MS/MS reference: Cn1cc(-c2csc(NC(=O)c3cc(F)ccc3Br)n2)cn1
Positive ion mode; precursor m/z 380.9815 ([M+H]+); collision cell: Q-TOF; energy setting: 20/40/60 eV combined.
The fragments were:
30-100% at m/z 172.9405 [C6H3BrF+] / 200.9363 / 380.9817 [C14H11BrFN4OS+].
5-30% at m/z 362.9716 [C14H9BrFN4S+].
0-5% at m/z 94.0218 [C6H3F+] / 112.0323.
